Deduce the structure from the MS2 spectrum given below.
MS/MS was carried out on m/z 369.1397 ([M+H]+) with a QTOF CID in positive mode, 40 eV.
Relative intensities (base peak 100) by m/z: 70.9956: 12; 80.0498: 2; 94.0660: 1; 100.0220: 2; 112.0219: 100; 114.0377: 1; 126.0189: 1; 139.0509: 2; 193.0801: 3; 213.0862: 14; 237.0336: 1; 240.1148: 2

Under [M+H]+, neutral M equals 369.1397 - 1.0073 = 368.1324 Da.
Searched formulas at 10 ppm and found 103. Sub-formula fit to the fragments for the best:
C17H25N2O3PS +0.2 ppm, 100%
C13H22F2N4O4S -1.5 ppm, 100%
C16H21FN4O3S +1.6 ppm, 100%
C14H23F2N2O5P +3.1 ppm, 100%
Peak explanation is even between C16H21FN4O3S and C17H25N2O3PS. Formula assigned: C16H21FN4O3S (+1.6 ppm, RDBE 8).
Which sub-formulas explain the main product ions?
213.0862 C10H14FN2S+, loss of C6H8N2O3
112.0219 C5H6NS+, loss of C11H16FN3O3
Fragment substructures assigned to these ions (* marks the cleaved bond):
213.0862 *CC1CC(F)CN1Cc1csc(C)n1
112.0219 *Cc1csc(C)n1
Correct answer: COc1cc(C(=O)N(C)CC2CC(F)CN2Cc2csc(C)n2)on1 with formula C16H21FN4O3S
